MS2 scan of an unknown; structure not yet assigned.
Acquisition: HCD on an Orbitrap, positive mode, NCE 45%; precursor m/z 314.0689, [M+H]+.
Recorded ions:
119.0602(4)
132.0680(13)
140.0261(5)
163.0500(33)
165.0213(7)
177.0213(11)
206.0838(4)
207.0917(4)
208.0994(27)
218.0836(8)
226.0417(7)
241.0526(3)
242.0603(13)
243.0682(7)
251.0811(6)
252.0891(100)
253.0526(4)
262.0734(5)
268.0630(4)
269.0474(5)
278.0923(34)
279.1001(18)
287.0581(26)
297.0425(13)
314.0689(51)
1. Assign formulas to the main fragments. 297.0425 C16H10ClN2O2+, 279.1001 C16H13N3O2+, 278.0923 C16H12N3O2+, 269.0474 C15H10ClN2O+, 268.0630 C15H11ClN3+, 253.0526 C15H10ClN2+, 218.0836 C15H10N2+, 177.0213 C9H6ClN2+
2. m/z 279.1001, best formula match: C16H13N3O2+
3. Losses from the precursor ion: H3N (ammonia) to 297.0425; Cl (a chlorine radical) to 279.1001; ClH (hydrogen chloride) to 278.0923; CH2O2 (formic acid (or H2O + CO)) to 268.0630
4. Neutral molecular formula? C16H12ClN3O2
5. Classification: Azoles / Pyrazoles
6. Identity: 4-[5-amino-4-(4-chlorophenyl)-1H-pyrazol-1-yl]benzoic acid
7. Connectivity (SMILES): Nc1c(-c2ccc(Cl)cc2)cnn1-c1ccc(C(=O)O)cc1
